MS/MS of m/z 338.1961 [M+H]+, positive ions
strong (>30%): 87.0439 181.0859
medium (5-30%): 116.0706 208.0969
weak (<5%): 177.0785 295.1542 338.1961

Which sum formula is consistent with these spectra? C18H27NO5. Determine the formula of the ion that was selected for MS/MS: C18H28NO5+. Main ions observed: 181.0859 C10H13O3+, 116.0706 C5H10NO2+, 87.0439 C4H7O2+. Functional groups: methoxy, secondary amine, benzene ring, piperidine. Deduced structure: COc1cc(C2NCCC3(OCCO3)C2(C)C)cc(OC)c1OC. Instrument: Orbitrap ID-X. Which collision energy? NCE 30.
